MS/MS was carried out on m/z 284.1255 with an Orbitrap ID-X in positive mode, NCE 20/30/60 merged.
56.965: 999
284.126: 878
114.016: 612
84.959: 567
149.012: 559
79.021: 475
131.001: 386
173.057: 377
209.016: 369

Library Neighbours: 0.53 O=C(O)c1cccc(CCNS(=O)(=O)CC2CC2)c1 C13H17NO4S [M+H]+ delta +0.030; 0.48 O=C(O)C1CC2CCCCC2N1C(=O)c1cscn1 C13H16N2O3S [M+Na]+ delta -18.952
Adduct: [M+Na]+
Neutral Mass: 261.1365
Candidate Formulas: C13H21F2NS (0.0 ppm), C15H19NO3 (-0.8 ppm), C9H20N5O2P (+3.1 ppm), C8H19N7OS (-3.4 ppm), C10H19F4NO2 (+4.2 ppm); 6 CHNOPSFCl formulas within 5 ppm
Formula: C15H19NO3
Smiles: Cc1cccc(C(=O)N2CCCCC2C(=O)O)c1C
Name: 1-(2,3-DIMETHYLBENZOYL)PIPERIDINE-2-CARBOXYLIC ACID
